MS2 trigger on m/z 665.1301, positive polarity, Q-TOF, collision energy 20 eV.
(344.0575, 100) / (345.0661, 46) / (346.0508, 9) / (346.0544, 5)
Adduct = [2M+Na]+
Formula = C15H16ClN3OS
